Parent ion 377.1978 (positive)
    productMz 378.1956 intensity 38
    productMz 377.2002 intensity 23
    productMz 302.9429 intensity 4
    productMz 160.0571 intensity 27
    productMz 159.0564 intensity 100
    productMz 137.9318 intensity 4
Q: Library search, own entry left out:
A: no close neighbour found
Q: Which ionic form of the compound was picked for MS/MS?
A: [M+H]+
Q: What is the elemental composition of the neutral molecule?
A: C22H24N4O2
Q: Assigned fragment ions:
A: 159.0564 C9H7N2O+
Q: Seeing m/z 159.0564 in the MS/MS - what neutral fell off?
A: C13H18N2O
Q: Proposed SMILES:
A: N1(C(=O)Cc2ccc(C)cc2)CCN(C(=O)c2ccc3c(c2)ncn3C)CC1
Q: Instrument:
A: Bruker timsTOF Pro 2
Q: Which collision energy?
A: 20/40/60 eV combined
Q: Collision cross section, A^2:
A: 207.4
